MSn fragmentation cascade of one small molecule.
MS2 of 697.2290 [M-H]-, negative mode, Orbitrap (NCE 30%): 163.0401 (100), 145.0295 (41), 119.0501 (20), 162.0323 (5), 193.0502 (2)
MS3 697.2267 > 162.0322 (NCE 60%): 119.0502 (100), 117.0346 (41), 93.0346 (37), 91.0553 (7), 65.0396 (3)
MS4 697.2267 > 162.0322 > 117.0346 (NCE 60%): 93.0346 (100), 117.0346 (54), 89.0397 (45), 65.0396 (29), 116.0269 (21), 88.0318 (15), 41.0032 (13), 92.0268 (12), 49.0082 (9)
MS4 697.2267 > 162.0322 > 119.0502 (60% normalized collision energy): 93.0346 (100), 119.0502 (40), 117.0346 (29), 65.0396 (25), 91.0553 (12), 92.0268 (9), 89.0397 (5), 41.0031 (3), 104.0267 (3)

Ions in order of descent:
C39H37O12- -(C30H31O9)-> C9H6O3- -(CHO2)-> C8H5O-
{"formula": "C39H38O12", "class": "Lignans, neolignans and related compounds", "smiles": "COc1cc(C(O)C(COC(=O)C=Cc2ccc(O)cc2)Oc2c(OC)cc(C=CCOC(=O)C=Cc3ccc(O)cc3)cc2OC)ccc1O", "name": "Dadahol A", "reported_from": "Artocarpus lacucha, Artocarpus dadah"}
